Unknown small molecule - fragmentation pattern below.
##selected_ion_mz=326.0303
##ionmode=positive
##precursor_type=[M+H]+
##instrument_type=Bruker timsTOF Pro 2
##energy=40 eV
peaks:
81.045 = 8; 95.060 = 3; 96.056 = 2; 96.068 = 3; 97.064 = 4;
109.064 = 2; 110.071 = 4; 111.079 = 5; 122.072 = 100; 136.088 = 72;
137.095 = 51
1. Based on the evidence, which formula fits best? C13H13BrFN3O
2. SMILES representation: Cn1c(COc2cc(F)cc(Br)c2)nnc1C1CC1
